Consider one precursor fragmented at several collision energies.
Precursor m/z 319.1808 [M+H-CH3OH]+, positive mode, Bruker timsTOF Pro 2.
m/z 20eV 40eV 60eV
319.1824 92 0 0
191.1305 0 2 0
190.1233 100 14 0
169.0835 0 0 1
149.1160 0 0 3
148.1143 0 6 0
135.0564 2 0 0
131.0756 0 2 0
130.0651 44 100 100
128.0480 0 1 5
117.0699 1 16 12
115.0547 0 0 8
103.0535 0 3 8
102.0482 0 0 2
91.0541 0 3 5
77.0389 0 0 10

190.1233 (C12H16NO+) dominates at low energy and 130.0651 (C9H8N+) at high energy.
Question: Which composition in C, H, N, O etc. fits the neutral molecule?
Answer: C22H26N2O2
Question: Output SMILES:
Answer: COCC(Cc1ccccc1)N(C)C(=O)CCc1c[nH]c2ccccc12
